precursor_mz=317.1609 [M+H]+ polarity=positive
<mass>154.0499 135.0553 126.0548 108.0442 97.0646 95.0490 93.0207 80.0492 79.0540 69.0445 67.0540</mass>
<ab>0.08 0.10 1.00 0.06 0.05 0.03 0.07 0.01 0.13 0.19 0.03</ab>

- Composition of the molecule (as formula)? C16H20N4O3
- Compound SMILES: COc1cccc(C(=O)NC2CC(Cn3ccnc3)CC2O)n1
- Instrument: Orbitrap ID-X
- Collision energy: 60% (normalized)
